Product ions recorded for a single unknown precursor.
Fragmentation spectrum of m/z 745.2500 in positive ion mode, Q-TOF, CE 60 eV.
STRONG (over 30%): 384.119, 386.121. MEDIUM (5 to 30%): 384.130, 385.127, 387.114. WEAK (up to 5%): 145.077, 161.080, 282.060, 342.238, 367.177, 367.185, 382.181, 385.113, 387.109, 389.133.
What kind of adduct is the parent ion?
[2M+Na]+
What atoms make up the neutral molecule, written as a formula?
C17H20ClN5O2
Enter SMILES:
COc1cc(Cl)ccc1CNC(=O)N1CCN(c2ncccn2)CC1
